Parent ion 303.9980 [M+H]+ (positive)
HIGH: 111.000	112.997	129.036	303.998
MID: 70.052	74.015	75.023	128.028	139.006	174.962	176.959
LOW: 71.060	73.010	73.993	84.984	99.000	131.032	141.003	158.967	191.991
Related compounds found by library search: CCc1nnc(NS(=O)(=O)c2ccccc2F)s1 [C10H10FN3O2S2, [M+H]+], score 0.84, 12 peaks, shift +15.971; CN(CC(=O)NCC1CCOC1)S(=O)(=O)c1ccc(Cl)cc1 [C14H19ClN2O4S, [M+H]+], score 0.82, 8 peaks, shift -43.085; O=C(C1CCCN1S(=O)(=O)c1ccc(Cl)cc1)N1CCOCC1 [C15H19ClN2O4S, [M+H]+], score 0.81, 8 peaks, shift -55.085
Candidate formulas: C10H10ClN3O2S2 (+1.4 ppm), C7H8ClF2N3O4S (+5.0 ppm), C13H6FN3OS2 (-9.6 ppm); 57 CHNOPSFCl formulas within 10 ppm
Q: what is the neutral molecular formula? C10H10ClN3O2S2
2D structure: c1ccc(S(=O)(=O)Nc2nnc(CC)s2)c(Cl)c1
Name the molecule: 2-chloro-N-(5-ethyl-1,3,4-thiadiazol-2-yl)benzene-1-sulfonamide
Instrument: Bruker timsTOF Pro 2
Energy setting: stepped 20/40/60 eV
CCS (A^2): 159.0
